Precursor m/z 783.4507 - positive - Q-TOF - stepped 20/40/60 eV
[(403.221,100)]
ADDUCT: [2M+Na]+
FORMULA: C20H32N2O5
PRECURSOR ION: C40H64N4NaO10+
